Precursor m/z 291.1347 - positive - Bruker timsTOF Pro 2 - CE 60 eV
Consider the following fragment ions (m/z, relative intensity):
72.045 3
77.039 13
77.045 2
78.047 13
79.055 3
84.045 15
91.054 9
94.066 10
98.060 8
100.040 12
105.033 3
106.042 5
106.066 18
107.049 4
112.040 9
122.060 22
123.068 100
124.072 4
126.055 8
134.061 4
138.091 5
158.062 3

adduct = [M+H]+
diagnostic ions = 77.039 = phenyl
formula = C15H18N2O4
groups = amide; imide; methoxy; benzene ring
smiles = COc1ccc(C)cc1NC(=O)CCN1C(=O)CCC1=O
